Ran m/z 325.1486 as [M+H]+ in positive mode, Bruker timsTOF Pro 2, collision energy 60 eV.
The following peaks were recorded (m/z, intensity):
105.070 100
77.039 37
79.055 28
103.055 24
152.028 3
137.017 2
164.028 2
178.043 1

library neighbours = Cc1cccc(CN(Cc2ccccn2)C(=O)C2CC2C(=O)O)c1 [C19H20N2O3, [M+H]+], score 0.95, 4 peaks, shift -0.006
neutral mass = 324.1409
candidate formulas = C18H20N4S (+1.4 ppm), C10H16N10O3 (+2.0 ppm), C12H22ClF5N2 (+6.7 ppm); 44 CHNOPSFCl formulas within 10 ppm
formula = C18H20N4S
fragments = 105.070 C8H9+, 103.055 C8H7+, 79.055 C6H7+, 77.039 C6H5+
smiles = c1ccc2nc(N3CCN(Cc4ccccc4C)CC3)sc2n1
